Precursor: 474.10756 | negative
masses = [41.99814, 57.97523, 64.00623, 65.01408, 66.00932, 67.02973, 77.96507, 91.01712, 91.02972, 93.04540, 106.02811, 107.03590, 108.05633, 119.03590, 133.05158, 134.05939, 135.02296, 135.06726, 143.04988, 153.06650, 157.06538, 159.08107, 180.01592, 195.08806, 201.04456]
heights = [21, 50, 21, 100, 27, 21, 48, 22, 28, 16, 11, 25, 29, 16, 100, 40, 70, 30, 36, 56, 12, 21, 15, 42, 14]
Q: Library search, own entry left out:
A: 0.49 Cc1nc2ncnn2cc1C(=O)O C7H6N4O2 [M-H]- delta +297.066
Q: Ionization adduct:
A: [M-H]-
Q: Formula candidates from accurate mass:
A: C14H27F5N3O3PS2 (-0.7 ppm), C14H19F5N7O4P (-1.7 ppm), C18H23F2N5O4S2 (-2.3 ppm); 184 CHNOPSFCl formulas within 5 ppm
Q: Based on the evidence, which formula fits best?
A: C18H23F2N5O4S2
Q: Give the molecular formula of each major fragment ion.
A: 135.02296 C3H7N2O2S-, 77.96507 NO2S-, 57.97523 CNS-
Q: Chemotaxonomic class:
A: Thioethers / Aryl thioethers
Q: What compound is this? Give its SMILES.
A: CC(Nc1cc(NS(=O)(=O)N2CCC2)nc(SCc2cccc(F)c2F)n1)C(O)CO
Q: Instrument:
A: Orbitrap ID-X
Q: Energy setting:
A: NCE 60
